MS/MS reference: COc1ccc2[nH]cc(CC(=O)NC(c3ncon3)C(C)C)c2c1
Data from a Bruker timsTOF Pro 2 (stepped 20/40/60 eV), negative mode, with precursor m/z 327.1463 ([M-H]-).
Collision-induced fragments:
69.0098/0.32 <C2HN2O->
144.0454/0.39 <C9H6NO->
145.0528/0.17
158.0606/0.03 <C10H8NO->
172.0394/0.05 <C10H6NO2->
187.0632/0.02
242.1066/0.25 <C14H14N2O2->
257.1296/1.00 <C15H17N2O2->
284.1408/0.08
327.1467/0.18 <C17H19N4O3->
Ion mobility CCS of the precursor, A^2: 176.0
